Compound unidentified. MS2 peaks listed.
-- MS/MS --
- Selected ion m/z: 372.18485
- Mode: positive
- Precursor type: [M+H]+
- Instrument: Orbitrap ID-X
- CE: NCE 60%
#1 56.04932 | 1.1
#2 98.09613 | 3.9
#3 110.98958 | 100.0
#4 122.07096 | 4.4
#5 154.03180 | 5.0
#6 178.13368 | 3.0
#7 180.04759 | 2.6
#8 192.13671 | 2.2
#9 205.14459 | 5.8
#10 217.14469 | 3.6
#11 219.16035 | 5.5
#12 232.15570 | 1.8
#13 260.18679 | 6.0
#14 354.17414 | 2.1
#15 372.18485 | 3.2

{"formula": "C19H25N5OS", "smiles": "c1csc(C(=O)N2CCN(c3ccc(N4CCC(C)CC4)nn3)CC2)c1"}
